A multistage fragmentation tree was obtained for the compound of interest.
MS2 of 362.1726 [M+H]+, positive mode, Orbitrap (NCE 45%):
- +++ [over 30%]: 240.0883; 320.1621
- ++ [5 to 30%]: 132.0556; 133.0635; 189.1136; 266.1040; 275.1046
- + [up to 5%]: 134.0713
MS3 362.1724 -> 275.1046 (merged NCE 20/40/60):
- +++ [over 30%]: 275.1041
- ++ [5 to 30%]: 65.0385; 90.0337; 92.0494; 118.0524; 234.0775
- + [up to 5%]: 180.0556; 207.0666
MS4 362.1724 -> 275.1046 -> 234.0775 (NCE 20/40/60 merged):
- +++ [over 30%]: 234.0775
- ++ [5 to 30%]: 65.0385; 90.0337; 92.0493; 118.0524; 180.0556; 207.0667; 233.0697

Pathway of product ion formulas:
C19H20N7O+ -(C4H9NO)-> C15H11N6+ -(C2H3N)-> C13H8N5+
- Which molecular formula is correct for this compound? C19H19N7O
- Report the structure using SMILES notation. O=C1CC(c2cnn(CC)c2)c2c(C)nn(-c3nc4ccccc4[nH]3)c2N1
- Which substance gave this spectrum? 1-(1H-1,3-BENZODIAZOL-2-YL)-4-(1-ETHYL-1H-PYRAZOL-4-YL)-3-METHYL-1H,4H,5H,6H,7H-PYRAZOLO[3,4-B]PYRIDIN-6-ONE
